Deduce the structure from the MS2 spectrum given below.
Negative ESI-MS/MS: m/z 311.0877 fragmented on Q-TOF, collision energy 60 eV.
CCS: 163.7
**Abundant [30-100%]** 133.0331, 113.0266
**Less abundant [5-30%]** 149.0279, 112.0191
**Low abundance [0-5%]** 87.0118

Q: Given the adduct [M-H]-, what is the neutral mass? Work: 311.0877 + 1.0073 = 312.0950 Da.
Of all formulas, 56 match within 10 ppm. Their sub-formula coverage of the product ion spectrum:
C12H11F3N6O +1.1 ppm, 100%
C14H15ClF2N4 -1.1 ppm, 100%
C14H17FN2O3S +1.9 ppm, 100%
C15H10F2N6 +4.7 ppm, 100%
No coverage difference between C14H17FN2O3S and C15H10F2N6 was observed; formula = C14H17FN2O3S (+1.9 ppm, RDBE 7).
Going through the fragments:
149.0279 C5H9O3S-, loss of C9H7FN2
133.0331 C5H9O2S-, loss of C9H7FN2O
112.0191 C8H2N-, loss of C6H14FNO3S
Which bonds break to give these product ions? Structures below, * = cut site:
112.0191 *c1cccc2[nH]cc(*)c12
Note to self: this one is C=CCN(CCOC)S(=O)(=O)c1c[nH]c2cccc(F)c12, C14H17FN2O3S.
